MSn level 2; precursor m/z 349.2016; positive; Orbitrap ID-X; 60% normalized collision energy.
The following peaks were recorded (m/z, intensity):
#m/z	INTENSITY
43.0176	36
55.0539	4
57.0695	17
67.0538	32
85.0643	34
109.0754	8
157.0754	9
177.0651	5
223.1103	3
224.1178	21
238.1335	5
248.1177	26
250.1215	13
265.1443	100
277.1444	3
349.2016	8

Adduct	[M+H]+
Neutral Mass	348.1950
Precursor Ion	C21H25N4O+
Fragments	265.1443 C16H17N4+; 85.0643 C5H9O+; 43.0176 C2H3O+
Diagnostic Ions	57.0695 = butyl cation
Formula	C21H24N4O
Smiles	Cc1nn2c(NCC3CCCO3)c3c(nc2c1-c1ccccc1)CCC3
